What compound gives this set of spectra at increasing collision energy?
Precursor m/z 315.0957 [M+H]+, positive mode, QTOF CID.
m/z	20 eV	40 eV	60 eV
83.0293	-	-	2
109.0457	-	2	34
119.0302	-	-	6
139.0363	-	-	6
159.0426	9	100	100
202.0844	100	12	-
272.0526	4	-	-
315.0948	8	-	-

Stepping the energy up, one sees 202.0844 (C10H11F3N+) lose its lead to 159.0426 (C8H6F3+).
Major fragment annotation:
202.0844 C10H11F3N+, 159.0426 C8H6F3+
Which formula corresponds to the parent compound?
C14H13F3N2O3
Structure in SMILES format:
c1(CN(C)Cc2nc(C(=O)O)co2)cccc(C(F)(F)F)c1
Identify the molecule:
2-{[methyl({[3-(trifluoromethyl)phenyl]methyl})amino]methyl}-1,3-oxazole-4-carboxylic acid
